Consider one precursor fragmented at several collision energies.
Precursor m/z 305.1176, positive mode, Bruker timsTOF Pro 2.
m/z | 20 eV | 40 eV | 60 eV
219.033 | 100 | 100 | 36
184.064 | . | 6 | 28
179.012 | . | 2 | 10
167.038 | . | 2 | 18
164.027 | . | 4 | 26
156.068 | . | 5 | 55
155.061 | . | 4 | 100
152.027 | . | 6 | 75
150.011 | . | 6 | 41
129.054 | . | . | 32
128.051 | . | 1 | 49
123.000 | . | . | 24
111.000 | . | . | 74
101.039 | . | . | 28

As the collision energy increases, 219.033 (C11H8ClN2O+) gives way to 155.061 (C10H7N2+) as the dominant ion.
- Which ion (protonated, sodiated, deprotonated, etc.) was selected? [M+H]+
- Assign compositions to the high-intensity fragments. 219.033 C11H8ClN2O+, 156.068 C10H8N2+, 155.061 C10H7N2+, 111.000 C6H4Cl+
- Composition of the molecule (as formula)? C15H17ClN4O
- Structure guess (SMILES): Cc1c(C(=O)N2CCNCC2)cnn1-c1ccccc1Cl
- Record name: 1-[1-(2-chlorophenyl)-5-methyl-1H-pyrazole-4-carbonyl]piperazine
